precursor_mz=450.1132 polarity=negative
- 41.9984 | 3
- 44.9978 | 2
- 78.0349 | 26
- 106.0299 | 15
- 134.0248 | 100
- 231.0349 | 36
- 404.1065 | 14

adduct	[M+HCOO]-
formula	C22H19N3O3S
fragments	134.0248 C7H4NO2-, 106.0299 C6H4NO-, 78.0349 C5H4N-
smiles	Cc1ccccc1-c1nnc(COc2ccc(NC(=O)Cc3cccs3)cc2)o1
name	N-(4-{[5-(2-METHYLPHENYL)-1,3,4-OXADIAZOL-2-YL]METHOXY}PHENYL)-2-(THIOPHEN-2-YL)ACETAMIDE
instrument	Orbitrap ID-X, MSn scans merged into one pseudo-MS2
collision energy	merged NCE 15/20/40/60
